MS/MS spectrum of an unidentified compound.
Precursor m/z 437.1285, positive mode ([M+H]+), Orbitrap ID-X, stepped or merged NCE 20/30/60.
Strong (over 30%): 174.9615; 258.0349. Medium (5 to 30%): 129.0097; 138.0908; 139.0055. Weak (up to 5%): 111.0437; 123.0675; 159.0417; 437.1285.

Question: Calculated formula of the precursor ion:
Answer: C21H26ClN2O4S+
Question: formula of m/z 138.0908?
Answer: C8H12NO+
Question: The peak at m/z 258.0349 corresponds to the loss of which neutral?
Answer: C10H13NO2
Question: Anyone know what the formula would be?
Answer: C21H25ClN2O4S
Question: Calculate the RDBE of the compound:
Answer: 10
Question: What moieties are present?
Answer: amide, methoxy, sulfonamide, benzene ring, piperidine, aryl chloride
Question: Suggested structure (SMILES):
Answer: COc1ccc(C)cc1NC(=O)CC1CCCCN1S(=O)(=O)c1ccc(Cl)cc1
